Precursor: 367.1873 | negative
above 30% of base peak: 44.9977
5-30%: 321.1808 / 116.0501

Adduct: [M+HCOO]-
Neutral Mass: 322.1893
Formula: C17H26N2O4
Precursor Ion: C18H27N2O6-
Name: 1-[(2-HYDROXY-3-METHOXYPROPYL)(2-HYDROXYETHYL)AMINO]-3-(1H-INDOL-1-YL)PROPAN-2-OL
Smiles: COCC(O)CN(CCO)CC(O)Cn1ccc2ccccc21
Instrument: Orbitrap ID-X
Collision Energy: NCE 20
